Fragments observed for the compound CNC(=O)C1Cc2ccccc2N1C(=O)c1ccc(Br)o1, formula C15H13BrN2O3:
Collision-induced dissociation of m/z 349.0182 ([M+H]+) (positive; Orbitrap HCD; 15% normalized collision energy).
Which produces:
m/z 289.982 | ab 100; m/z 317.976 | ab 37; m/z 172.924 | ab 6; m/z 349.017 | ab 4.
